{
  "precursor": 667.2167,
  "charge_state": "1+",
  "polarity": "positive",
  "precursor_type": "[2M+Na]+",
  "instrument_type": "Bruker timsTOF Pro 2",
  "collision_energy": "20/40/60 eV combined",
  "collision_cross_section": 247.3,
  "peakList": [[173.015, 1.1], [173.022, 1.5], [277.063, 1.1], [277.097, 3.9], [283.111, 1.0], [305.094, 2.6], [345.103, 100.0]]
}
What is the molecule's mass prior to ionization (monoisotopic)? 322.1129. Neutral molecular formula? C16H16F2N2O3. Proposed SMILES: COc1ccc(C(=O)NCc2cccc(C)n2)c(OC(F)F)c1. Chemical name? 2-(difluoromethoxy)-4-methoxy-N-[(6-methylpyridin-2-yl)methyl]benzamide.
